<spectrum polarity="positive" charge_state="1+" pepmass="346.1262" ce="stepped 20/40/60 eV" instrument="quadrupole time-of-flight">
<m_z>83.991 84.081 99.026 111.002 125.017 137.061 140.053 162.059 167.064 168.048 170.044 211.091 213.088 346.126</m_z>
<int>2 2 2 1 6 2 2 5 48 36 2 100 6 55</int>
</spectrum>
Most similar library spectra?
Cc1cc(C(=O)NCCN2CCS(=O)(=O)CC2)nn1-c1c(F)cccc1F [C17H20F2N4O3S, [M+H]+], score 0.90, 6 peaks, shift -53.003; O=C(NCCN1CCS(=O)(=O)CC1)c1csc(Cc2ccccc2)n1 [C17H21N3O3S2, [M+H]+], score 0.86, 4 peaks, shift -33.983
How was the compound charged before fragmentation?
[M+H]+
Which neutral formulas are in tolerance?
C10H20FN3O9 (+1.6 ppm), C14H23N3O3S2 (+2.4 ppm), C15H16FN7S (+5.0 ppm), C11H19N7O4S (-8.7 ppm); 67 CHNOPSFCl formulas within 10 ppm
Which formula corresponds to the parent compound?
C14H23N3O3S2
Major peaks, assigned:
211.091 C10H15N2OS+; 168.048 C8H10NOS+; 167.064 C8H11N2S+
Please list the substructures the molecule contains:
amide; sulfone; tertiary amine; thiazole
Molecular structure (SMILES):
CC(C)Cc1nc(C(=O)NCCN2CCS(=O)(=O)CC2)cs1
Proper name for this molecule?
N-[2-(1,1-dioxo-1lambda6-thiomorpholin-4-yl)ethyl]-2-(2-methylpropyl)-1,3-thiazole-4-carboxamide
